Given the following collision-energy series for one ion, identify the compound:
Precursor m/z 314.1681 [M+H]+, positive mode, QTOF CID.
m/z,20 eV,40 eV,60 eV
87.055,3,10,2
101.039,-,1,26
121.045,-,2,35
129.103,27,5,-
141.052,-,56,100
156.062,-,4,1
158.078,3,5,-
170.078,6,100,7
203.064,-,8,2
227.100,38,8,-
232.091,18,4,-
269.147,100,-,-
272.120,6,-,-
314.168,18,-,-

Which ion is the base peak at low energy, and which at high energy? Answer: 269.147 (C14H19F2N2O+) and 141.052 (C8H7F2+), respectively.
Base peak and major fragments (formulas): 269.147 C14H19F2N2O+, 227.100 C11H13F2N2O+, 170.078 C9H10F2N+, 141.052 C8H7F2+, 129.103 C6H13N2O+, 121.045 C8H6F+, 101.039 C8H5+, 87.055 C3H7N2O+. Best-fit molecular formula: C15H21F2N3O2. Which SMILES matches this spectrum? Fc1cccc(F)c1CCNC(=O)CN(CC(N)=O)C(C)C.
